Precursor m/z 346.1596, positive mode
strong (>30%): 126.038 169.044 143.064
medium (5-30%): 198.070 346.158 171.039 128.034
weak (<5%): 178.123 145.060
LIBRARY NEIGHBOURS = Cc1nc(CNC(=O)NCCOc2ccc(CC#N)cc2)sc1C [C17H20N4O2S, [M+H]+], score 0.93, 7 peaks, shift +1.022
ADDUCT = [M+H]+
NEUTRAL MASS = 345.1511
CANDIDATE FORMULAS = C12H29Cl2N5S (+0.7 ppm), C18H23N3O2S (+3.6 ppm), C13H24ClN7S (+6.0 ppm); 56 CHNOPSFCl formulas within 10 ppm
FORMULA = C18H23N3O2S
SMILES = C(=O)(NCC1CCOC1c1ccccc1)NC(C)c1ncc(C)s1
INSTRUMENT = Bruker timsTOF Pro 2
COLLISION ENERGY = 20 eV
CCS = 180.3
